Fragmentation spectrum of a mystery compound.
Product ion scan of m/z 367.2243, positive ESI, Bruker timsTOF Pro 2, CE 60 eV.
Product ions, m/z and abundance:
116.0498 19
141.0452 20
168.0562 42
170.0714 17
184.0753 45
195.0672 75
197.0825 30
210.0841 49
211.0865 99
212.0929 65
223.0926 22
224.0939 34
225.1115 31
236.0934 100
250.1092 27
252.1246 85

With [M+H]+ as the ion type, we get M = 367.2243 - 1.0073 = 366.2170.
How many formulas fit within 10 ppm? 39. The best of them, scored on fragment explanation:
C20H26N6O +0.6 ppm, 87%
C17H35FN2OS2 -1.3 ppm, 55%
C12H30N8O3S +2.4 ppm, 62%
C19H30N2O5 +4.2 ppm, 61%
C17H32F2N2O2S +4.8 ppm, 61%
C20H26N6O (+0.6 ppm, RDBE 11) gives the best fit to the product ions.
Formulas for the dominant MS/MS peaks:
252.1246 C14H14N5+, loss of C6H13NO
250.1092 C14H12N5+, loss of C6H15NO
236.0934 C13H10N5+, loss of C7H17NO
224.0939 C12H10N5+, loss of C8H17NO
212.0929 C11H10N5+, loss of C9H17NO
197.0825 C11H9N4+, loss of C9H18N2O
195.0672 C11H7N4+, loss of C9H20N2O
Here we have 6-[(3R,5S)-4-(2-methoxyethyl)-3,5-dimethylpiperazin-1-yl]-9-phenyl-9H-purine, C20H26N6O, whose SMILES is COCCN1C(C)CN(c2ncnc3c2ncn3-c2ccccc2)CC1C.
